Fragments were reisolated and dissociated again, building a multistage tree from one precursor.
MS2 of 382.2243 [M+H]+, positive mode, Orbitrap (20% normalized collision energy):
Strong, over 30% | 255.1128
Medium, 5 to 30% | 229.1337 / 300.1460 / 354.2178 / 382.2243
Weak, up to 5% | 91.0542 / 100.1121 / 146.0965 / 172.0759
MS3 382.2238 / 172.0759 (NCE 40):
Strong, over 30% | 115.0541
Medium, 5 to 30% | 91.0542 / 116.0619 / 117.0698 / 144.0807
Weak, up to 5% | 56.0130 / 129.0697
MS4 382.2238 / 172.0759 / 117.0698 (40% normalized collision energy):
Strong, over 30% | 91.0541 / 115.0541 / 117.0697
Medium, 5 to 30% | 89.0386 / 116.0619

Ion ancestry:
C21H28N5O2+, minus C10H18N4O gives C11H10NO+, minus C2HNO gives C9H9+
FORMULA	C21H27N5O2
SMILES	N(C(=O)c1cn(CC2CC(=O)N(Cc3ccccc3)C2)nn1)C1CCCCC1
